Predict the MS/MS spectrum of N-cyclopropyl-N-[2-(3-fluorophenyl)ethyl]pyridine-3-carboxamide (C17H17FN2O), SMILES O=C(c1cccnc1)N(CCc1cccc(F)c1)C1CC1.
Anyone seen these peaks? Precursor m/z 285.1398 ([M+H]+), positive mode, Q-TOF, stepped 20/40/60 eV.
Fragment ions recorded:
strong (>30%): 285.141
medium (5-30%): 79.041 93.057 103.055 108.045 118.065 120.079 123.061
